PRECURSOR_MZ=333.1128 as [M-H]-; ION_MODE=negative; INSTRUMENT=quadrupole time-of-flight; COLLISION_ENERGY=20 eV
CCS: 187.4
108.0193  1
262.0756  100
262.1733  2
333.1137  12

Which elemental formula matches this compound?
C16H19ClN4O2
State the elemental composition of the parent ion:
C16H18ClN4O2-
Notes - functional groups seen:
amide; benzene ring; pyrazole; aryl chloride
Propose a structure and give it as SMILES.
CC(C)c1ccc(C(=O)Nc2ccn(CCC(N)=O)n2)cc1Cl
Record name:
N-[1-(2-carbamoylethyl)-1H-pyrazol-3-yl]-3-chloro-4-(propan-2-yl)benzamide
